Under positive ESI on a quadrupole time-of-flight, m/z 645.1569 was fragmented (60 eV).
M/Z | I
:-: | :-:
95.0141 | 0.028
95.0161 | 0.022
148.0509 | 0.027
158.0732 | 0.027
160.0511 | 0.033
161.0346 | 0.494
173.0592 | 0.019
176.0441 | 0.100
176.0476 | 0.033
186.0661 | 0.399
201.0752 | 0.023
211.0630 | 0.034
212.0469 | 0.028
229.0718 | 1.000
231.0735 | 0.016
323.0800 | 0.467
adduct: [2M+H]+
formula: C13H14N4O4S
smiles: CCS(=O)(=O)CCc1noc(-c2cccc3[nH]c(=O)[nH]c23)n1
